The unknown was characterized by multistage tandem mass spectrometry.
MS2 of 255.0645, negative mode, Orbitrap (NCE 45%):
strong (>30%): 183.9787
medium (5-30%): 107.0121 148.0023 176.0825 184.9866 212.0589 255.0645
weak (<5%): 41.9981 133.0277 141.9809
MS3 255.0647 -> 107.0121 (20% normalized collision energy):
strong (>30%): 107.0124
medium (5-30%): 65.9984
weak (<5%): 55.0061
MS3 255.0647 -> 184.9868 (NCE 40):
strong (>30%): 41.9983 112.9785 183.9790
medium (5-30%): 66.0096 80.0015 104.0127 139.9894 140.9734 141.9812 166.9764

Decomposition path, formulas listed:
C10H12ClN4O2- -(C5H10)-> C5H2ClN4O2-
Adduct	[M-H]-
Formula	C10H13ClN4O2
Class	Organoheterocyclic compounds > Imidazopyrimidines > Purines and purine derivatives
Smiles	CCCCCn1c(=O)[nH]c(=O)c2[nH]c(Cl)nc21
